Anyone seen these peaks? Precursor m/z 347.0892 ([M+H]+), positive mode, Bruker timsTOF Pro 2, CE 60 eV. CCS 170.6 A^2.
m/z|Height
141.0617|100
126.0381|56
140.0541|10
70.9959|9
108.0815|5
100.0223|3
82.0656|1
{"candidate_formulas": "C25H14S (+0.9 ppm), C17H18N2O2S2 (+2.8 ppm), C11H11N10O2P (+4.4 ppm), C9H15ClN10OS (-5.9 ppm), C13H22Cl2F2N2S (-8.5 ppm); 112 CHNOPSFCl formulas within 10 ppm", "formula": "C17H18N2O2S2", "fragments": "141.0617 C7H11NS+; 140.0541 C7H10NS+; 126.0381 C6H8NS+", "smiles": "c1(-c2ccccc2)cc(CS(=O)Cc2csc(C(C)C)n2)on1", "name": "3-phenyl-5-({[2-(propan-2-yl)-1,3-thiazol-4-yl]methanesulfinyl}methyl)-1,2-oxazole"}
